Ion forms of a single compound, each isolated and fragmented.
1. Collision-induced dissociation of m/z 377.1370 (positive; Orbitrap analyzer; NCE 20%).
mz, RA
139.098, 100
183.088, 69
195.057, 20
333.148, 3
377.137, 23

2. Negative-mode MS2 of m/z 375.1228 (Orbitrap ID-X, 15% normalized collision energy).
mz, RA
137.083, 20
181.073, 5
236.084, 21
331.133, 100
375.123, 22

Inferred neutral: 376.1297 from 377.1370 as [M+H]+; 376.1301 from 375.1228 as [M-H]-
Molecular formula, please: C18H21ClN4O3. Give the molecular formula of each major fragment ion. from the [M-H]- precursor, 331.133 C17H20ClN4O-; 236.084 C13H15ClNO-; 181.073 C7H9N4O2-; 137.083 C6H9N4-. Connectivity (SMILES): C(c1ccc(Cl)cc1)C(C)CC(=O)N1Cc2nnc(C)n2CC1C(=O)O. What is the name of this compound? 7-[4-(4-chlorophenyl)-3-methylbutanoyl]-3-methyl-5H,6H,7H,8H-[1,2,4]triazolo[4,3-a]pyrazine-6-carboxylic acid.
